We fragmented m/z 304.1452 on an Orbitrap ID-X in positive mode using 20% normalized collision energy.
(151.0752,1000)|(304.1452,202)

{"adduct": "[M+H]+", "candidate_formulas": "C16H18FN3O2 (-1.3 ppm), C7H20F2N7O2P (-1.6 ppm), C8H20ClF2N7O (-2.2 ppm), C17H22NO2P (-2.9 ppm), C9H18FN9S (-3.5 ppm); 15 CHNOPSFCl formulas within 5 ppm", "formula": "C16H18FN3O2", "smiles": "COc1ccc(CNc2ncnc(C3CC3)c2F)c(OC)c1"}
